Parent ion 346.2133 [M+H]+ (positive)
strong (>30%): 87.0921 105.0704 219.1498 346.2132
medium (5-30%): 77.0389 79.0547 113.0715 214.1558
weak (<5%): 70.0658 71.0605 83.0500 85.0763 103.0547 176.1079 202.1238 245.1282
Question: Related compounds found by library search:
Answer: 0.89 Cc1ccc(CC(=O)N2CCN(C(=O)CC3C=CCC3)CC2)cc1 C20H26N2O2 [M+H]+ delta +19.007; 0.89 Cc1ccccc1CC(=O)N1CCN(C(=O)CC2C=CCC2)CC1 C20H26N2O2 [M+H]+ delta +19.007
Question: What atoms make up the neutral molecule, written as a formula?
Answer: C19H27N3O3
Question: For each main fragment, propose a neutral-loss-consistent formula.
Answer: 219.1498 C13H19N2O+, 113.0715 C5H9N2O+, 105.0704 C8H9+, 87.0921 C4H11N2+, 77.0389 C6H5+
Question: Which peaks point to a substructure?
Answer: 77.0389 = phenyl
Question: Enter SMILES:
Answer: Cc1ccccc1CC(=O)N1CCN(C(=O)NCC2CCCO2)CC1
Question: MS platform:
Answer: Bruker timsTOF Pro 2
Question: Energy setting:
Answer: 20/40/60 eV combined
Question: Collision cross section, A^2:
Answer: 183.6
